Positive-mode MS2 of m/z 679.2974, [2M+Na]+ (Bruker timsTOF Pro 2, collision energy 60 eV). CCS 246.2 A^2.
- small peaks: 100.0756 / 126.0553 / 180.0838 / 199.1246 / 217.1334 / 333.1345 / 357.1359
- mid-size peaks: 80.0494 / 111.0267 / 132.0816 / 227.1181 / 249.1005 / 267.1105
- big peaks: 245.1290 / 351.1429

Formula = C17H20N4O3
Groups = amide; alcohol; tertiary amine; benzene ring; pyrrolidine
Smiles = Cc1noc(C2CC(O)CN2CC(=O)N2CCc3ccccc32)n1
